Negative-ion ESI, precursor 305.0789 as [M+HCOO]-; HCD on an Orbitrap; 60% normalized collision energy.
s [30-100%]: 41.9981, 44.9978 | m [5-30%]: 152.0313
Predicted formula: C10H13FN2O5
What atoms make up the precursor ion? C11H14FN2O7-
